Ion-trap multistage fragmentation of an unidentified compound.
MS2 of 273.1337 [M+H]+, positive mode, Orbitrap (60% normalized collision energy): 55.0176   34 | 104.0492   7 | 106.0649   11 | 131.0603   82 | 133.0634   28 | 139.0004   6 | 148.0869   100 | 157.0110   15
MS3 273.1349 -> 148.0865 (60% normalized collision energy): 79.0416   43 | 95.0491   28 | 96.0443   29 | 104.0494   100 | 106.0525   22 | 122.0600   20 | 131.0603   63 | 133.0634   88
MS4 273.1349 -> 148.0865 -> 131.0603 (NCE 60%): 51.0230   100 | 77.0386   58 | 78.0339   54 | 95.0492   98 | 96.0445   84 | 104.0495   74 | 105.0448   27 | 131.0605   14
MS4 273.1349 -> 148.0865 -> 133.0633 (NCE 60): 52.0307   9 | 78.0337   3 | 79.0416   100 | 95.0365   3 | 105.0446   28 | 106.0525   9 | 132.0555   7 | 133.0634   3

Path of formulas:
C14H17N4O2+ -(C6H7NO2)-> C8H10N3+ -(H3N)-> C8H7N2+
C14H17N4O2+ -(C6H7NO2)-> C8H10N3+ -(CH3)-> C7H7N3+
{"formula": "C14H16N4O2", "smiles": "CCc1cccnc1-c1noc(C2CN(C(C)=O)C2)n1", "name": "1-{3-[3-(3-ethylpyridin-2-yl)-1,2,4-oxadiazol-5-yl]azetidin-1-yl}ethan-1-one"}
